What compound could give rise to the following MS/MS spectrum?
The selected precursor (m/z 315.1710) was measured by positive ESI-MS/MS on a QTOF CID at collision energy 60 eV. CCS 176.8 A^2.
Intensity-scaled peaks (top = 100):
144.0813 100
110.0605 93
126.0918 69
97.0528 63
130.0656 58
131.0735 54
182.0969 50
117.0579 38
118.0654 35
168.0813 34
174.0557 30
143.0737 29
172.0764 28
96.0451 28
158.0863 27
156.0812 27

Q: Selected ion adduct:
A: [M+H]+
Q: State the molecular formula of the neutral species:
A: C18H22N2O3
Q: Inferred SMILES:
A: CCCc1nc(C)c(CN2CCCc3c(C(=O)O)cccc32)o1
